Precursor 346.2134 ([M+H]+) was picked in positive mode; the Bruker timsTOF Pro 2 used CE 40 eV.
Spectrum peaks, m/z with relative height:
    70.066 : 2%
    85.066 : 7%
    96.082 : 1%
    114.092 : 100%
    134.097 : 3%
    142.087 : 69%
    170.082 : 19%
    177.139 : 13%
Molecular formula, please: C19H27N3O3. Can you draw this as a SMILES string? Cc1cccc(N2CCN(C(=O)CN3CCCCC(O)C3=O)CC2)c1.
